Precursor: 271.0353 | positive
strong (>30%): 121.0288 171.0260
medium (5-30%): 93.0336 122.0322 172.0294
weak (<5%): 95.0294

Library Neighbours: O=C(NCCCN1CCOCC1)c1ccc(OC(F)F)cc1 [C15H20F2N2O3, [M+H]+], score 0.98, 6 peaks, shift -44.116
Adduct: [M+H]+
Candidate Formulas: C11H8F2N2O2S (+2.1 ppm), C10H7FN2O6 (-2.9 ppm), C5H10F4N2O4S (-6.4 ppm), C13H6F4O2 (-8.8 ppm), C9H12ClFO6 (-9.7 ppm); 41 CHNOPSFCl formulas within 10 ppm
Formula: C11H8F2N2O2S
Groups: amide, benzene ring, thiazole
Smiles: O=C(Nc1nccs1)c1ccc(OC(F)F)cc1
Name: 4-(difluoromethoxy)-N-(1,3-thiazol-2-yl)benzamide
Instrument: Bruker timsTOF Pro 2
Collision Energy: 40 eV
Ccs: 155.6
